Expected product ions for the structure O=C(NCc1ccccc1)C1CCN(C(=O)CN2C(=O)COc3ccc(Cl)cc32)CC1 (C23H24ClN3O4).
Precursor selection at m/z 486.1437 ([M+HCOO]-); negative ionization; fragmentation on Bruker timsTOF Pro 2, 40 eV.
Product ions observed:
strong (>30%): 217.134 [C13H17N2O-]
medium (5-30%): 394.132 [C22H21ClN3O2-] 221.995 [C10H5ClNO3-] 196.015 194.004 179.986 [C8H3ClNO2-] 151.990 [C7H3ClNO-] 150.012 [C8H5ClN-]
weak (<5%): 440.139 [C23H23ClN3O4-] 223.029 168.021 [C8H7ClNO-] 166.005 [C8H5ClNO-] 154.004 151.994
Ion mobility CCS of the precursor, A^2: 214.6
